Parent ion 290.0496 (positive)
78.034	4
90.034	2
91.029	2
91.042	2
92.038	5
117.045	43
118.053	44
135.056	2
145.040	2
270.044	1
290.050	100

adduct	[M+H]+
neutral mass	289.0418
candidate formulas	C15H7N5S (+0.4 ppm), C7H8F5N5S (+0.9 ppm), C14H9ClFN3O (+1.7 ppm); 49 CHNOPSFCl formulas within 10 ppm
formula	C14H9ClFN3O
smiles	O=C(Nc1cc(Cl)ccc1F)c1ccc2nccn2c1
instrument	Bruker timsTOF Pro 2
collision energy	20/40/60 eV combined
ccs	169.7
